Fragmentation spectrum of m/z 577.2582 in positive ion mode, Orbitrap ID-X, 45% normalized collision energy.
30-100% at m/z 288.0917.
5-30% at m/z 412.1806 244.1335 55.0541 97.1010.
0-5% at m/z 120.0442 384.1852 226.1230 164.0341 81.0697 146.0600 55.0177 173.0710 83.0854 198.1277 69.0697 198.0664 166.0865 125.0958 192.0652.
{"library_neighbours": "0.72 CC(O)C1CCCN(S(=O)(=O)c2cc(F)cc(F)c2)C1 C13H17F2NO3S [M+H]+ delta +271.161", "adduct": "[M+H]+", "neutral_mass": "576.2519", "formula": "C30H36N6O4S", "precursor_ion": "C30H37N6O4S+", "groups": "ester, amide, thioether, benzene ring, long alkyl chain", "smiles": "CCOC(=O)c1cccc(NC(=O)CCCCCCCSc2nnc(Cc3nn(C)c(=O)c4ccccc34)n2C)c1", "name": "IL-15-IN-1"}
